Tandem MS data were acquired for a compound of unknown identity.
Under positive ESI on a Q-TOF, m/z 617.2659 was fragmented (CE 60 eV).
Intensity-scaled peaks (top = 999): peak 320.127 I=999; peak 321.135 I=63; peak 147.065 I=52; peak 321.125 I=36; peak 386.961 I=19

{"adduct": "[2M+Na]+", "formula": "C15H20FNO4", "smiles": "COC(=O)C(CC(C)C)NC(=O)c1ccc(OC)c(F)c1"}
